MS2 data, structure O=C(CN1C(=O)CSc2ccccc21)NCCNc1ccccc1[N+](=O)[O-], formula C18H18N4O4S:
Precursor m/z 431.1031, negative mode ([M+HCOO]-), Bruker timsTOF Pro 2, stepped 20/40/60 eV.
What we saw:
| mz | INTENSITY (%) | assignment |
| :--- | :--- | :--- |
| 117.0459 | 11 | C7H5N2- |
| 121.0405 | 8 | C6H5N2O- |
| 132.0337 | 15 | C7H4N2O- |
| 133.0411 | 69 | C7H5N2O- |
| 144.0558 | 14 | C8H6N3- |
| 164.0161 | 16 | C8H6NOS- |
| 385.0979 | 100 | C18H17N4O4S- |
| 385.1067 | 15 |  |
Ion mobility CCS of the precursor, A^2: 197.1
